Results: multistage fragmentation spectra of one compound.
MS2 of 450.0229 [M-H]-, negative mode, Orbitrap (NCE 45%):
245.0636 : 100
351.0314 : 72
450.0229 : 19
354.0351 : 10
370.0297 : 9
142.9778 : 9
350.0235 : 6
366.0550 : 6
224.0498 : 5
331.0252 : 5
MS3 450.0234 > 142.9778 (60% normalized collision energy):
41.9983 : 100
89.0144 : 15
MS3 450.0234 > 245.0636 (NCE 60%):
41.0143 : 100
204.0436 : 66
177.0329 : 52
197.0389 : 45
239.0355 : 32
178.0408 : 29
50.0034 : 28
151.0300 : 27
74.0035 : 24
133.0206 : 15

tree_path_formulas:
C18H11ClF2N5O3S- -(C6H4ClNO3S)-> C12H7F2N4-
1. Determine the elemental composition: C18H12ClF2N5O3S
2. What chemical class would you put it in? Organoheterocyclic compounds > Pyridines and derivatives > Pyridinesulfonamides
3. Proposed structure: COc1ncc(Cl)cc1S(=O)(=O)Nc1ccc(F)c(C#Cc2cnc(N)nc2)c1F
4. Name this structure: GCN2iB
